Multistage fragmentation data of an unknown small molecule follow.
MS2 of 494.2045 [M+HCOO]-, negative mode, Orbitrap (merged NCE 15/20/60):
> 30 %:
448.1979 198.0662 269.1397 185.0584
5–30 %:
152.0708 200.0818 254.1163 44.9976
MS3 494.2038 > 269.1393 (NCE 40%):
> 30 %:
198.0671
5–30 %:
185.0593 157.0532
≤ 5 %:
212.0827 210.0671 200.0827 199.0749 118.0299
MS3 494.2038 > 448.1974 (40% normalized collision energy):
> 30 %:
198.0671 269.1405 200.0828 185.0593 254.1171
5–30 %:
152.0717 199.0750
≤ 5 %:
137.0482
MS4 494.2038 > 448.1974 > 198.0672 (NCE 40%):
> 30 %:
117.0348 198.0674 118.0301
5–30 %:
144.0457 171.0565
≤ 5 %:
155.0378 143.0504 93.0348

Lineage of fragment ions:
C25H28N5O6- -(CH2O2)-> C24H26N5O4- -(C13H18N2O3)-> C11H8N3O-
1. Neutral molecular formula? C24H27N5O4
2. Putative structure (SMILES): COc1ccc(-c2ccc(N3CCN(C(=O)Nc4cc(OC)cc(OC)c4)CC3)nn2)cc1
